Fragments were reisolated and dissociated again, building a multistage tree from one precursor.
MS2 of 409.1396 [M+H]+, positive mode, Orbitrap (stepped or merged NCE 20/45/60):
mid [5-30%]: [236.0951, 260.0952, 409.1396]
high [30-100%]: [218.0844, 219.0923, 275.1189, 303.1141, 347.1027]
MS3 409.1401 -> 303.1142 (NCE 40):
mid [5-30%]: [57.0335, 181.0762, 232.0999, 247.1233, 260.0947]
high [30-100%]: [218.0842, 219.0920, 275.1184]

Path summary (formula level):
C22H21N2O6+ -(C3H6O4)-> C19H15N2O2+
Formula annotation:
C22H20N2O6
Translate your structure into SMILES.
CCC1(O)C(=O)OCc2c1cc1n(c2=O)C(OCCO)c2cc3ccccc3nc2-1
